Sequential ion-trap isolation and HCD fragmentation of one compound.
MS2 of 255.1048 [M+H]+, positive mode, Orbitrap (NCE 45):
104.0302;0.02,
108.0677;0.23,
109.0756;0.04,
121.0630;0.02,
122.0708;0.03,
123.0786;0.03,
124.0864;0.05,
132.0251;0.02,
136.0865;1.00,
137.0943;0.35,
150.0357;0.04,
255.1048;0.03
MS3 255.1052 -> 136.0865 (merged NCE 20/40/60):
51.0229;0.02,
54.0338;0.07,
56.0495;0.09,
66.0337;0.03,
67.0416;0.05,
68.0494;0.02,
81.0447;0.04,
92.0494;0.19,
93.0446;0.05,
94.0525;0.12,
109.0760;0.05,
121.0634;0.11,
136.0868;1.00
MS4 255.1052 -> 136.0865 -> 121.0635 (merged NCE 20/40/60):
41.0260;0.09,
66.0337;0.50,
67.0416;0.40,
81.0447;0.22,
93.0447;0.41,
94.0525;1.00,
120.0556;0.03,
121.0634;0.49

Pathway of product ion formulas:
C11H13F2N4O+ -(C4H3F2NO)-> C7H10N3+ -(CH3)-> C6H7N3+
Which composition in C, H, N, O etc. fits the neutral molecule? C11H12F2N4O. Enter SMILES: CCc1cc(NCc2cc(C(F)F)on2)ncn1.
